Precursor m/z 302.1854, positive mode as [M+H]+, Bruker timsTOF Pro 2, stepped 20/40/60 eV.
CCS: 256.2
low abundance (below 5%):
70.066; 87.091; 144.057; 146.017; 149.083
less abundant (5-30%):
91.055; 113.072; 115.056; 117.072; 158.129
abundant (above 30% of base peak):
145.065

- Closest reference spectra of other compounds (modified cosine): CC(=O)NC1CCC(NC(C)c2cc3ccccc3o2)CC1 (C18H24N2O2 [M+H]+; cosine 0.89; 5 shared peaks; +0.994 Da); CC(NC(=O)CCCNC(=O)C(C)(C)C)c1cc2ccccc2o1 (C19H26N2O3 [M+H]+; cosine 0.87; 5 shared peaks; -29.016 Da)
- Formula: C17H23N3O2
- Assign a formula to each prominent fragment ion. 117.072 C9H9+, 115.056 C9H7+, 113.072 C5H9N2O+, 91.055 C7H7+, 87.091 C4H11N2+, 70.066 C4H8N+
- List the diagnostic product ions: 70.066 = pyrrolinium (proline/pyrrolidine immonium)
- Sum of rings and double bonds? 8
- SMILES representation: CCNC(=O)N1CCC(NC(C)c2cc3ccccc3o2)C1
